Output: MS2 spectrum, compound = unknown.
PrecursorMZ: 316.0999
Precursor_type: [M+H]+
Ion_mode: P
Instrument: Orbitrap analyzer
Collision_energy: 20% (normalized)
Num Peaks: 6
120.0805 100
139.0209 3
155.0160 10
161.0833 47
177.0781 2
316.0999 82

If [M+H]+ is correct, the neutral compound is 316.0999 - 1.0073 = 315.0926 Da.
With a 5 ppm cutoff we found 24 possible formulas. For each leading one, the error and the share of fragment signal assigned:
C17H17NO3S -0.9 ppm, 100%
C8H19FN5O3PS -1.3 ppm, 100%
C11H18N5O2PS +2.4 ppm, 100%
C10H14FN7O2S +4.0 ppm, 100%
C14H18FNO4S -4.6 ppm, 100%
Tied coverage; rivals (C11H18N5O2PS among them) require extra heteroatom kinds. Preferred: C17H17NO3S, -0.9 ppm, RDBE 10.
Explained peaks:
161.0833 C10H11NO+, loss of C7H7O2S
155.0160 C7H7O2S+, loss of C10H11NO
120.0805 C8H10N+, loss of C9H8O3S
Our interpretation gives 1-(2,3-dihydro-1H-indol-1-yl)-2-[(4-methylphenyl)sulfonyl]ethanone (C17H17NO3S): c1cc(S(=O)(=O)CC(=O)N2CCc3ccccc32)ccc1C
